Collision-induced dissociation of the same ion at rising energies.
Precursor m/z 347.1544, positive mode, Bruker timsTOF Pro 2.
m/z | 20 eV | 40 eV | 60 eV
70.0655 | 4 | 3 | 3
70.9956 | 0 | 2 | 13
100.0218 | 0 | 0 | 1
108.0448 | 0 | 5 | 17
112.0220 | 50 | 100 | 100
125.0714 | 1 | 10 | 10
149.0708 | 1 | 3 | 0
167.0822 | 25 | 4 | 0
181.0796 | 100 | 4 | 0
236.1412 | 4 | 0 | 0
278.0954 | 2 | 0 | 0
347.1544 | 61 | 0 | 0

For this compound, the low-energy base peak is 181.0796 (C9H13N2S+) and the high-energy base peak is 112.0220 (C5H6NS+).
Fragmented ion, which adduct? [M+H]+. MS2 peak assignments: 181.0796 C9H13N2S+, 167.0822 C8H11N2O2+, 125.0714 C6H9N2O+, 112.0220 C5H6NS+, 108.0448 C6H6NO+. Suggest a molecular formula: C17H22N4O2S. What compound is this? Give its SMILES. CC(=O)NCc1cc(OC2CCN(Cc3cnc(C)s3)C2)ccn1.
